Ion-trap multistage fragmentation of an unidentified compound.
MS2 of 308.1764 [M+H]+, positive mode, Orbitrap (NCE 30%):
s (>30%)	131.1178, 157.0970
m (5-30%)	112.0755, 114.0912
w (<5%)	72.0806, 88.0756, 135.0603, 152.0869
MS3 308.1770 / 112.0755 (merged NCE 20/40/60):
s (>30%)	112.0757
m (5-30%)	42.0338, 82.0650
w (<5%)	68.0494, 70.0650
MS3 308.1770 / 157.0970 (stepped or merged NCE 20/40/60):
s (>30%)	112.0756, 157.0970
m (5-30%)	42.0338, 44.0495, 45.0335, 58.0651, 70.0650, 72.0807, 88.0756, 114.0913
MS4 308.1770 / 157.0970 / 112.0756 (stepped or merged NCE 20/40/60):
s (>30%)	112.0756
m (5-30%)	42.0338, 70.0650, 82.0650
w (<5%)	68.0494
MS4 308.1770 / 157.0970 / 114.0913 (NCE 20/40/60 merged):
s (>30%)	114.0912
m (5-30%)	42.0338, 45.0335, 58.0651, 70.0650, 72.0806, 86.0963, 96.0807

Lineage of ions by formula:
C16H23FN3O2+, minus C10H13FN2O gives C6H10NO+
C16H23FN3O2+, minus C9H10FN gives C7H13N2O2+, minus CH3NO gives C6H10NO+
C16H23FN3O2+, minus C9H10FN gives C7H13N2O2+, minus CHNO gives C6H12NO+
- Anyone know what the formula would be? C16H22FN3O2
- SMILES: CN1CCOC(CNC(=O)NC2CC2c2cccc(F)c2)C1
